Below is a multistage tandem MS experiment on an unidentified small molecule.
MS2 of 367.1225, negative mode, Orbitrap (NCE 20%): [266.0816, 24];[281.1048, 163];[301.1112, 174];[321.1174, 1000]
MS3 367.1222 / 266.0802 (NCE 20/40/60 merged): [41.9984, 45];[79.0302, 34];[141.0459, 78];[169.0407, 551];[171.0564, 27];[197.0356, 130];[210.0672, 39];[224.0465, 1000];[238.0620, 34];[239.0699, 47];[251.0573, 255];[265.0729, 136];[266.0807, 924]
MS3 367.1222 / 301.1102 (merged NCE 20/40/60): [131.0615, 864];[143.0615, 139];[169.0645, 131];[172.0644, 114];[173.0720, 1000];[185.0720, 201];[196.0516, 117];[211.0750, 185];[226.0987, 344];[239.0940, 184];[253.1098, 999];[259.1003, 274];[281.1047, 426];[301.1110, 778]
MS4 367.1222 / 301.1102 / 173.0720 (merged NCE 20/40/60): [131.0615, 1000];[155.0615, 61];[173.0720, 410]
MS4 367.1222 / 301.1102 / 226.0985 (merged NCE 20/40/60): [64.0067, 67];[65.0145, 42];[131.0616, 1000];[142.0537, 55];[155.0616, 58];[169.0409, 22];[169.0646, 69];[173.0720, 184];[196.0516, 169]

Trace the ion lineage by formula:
C16H17F2N4O4-, minus C2H7F2O2 gives C14H10N4O2-
C16H17F2N4O4-, minus CH3FO2 gives C15H14FN4O2-, minus C5H5FN2O gives C10H9N2O-
C16H17F2N4O4-, minus CH3FO2 gives C15H14FN4O2-, minus C2H2FNO gives C13H12N3O-
{"adduct": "[M+HCOO]-", "formula": "C15H16F2N4O2", "smiles": "Cc1ccc(C(=O)Nc2cnn(C)c2C(F)F)cc1NC(C)=O"}
